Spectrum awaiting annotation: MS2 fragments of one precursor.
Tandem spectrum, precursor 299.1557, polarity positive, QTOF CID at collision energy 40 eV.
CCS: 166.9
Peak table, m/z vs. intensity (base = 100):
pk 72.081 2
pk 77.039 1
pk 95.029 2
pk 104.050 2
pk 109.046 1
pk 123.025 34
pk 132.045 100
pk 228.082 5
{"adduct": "[M+H]+", "formula": "C18H19FN2O", "smiles": "O=C(Nc1ccccc1CN1CCCC1)c1ccccc1F"}
